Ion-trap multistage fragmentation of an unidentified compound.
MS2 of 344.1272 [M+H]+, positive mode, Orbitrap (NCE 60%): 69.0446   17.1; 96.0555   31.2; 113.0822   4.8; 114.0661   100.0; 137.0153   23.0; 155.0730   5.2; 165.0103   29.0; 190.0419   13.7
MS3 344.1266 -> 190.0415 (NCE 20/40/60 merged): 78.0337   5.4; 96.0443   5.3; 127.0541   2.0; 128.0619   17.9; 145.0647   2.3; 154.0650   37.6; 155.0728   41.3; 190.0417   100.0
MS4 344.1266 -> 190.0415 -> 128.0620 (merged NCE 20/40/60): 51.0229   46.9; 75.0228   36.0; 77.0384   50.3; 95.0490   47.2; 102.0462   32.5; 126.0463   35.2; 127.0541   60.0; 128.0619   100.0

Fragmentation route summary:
C17H19ClN5O+ -(C6H10N4O)-> C11H9ClN+
Q: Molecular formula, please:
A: C17H18ClN5O
Q: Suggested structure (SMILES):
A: Cn1cnc(CNC(=O)CC(c2ccc(Cl)cc2)n2cccc2)n1
